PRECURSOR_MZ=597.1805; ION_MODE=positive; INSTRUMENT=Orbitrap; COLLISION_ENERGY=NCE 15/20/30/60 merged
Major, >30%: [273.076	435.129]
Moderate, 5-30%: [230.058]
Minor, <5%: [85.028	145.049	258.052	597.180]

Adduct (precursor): [M+H]+. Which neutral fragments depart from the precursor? C6H10O5 (an anhydrohexose) to 435.129. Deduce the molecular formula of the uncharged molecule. C27H32O15. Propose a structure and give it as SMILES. COc1cc(OC2OC(COC3OC(CO)C(O)C(O)C3O)C(O)C(O)C2O)c2c(c1)cc(O)c1c(=O)cc(C)oc12. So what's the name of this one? Isorubrofusarin-6-O-|A-gentiobioside. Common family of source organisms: Fabaceae.
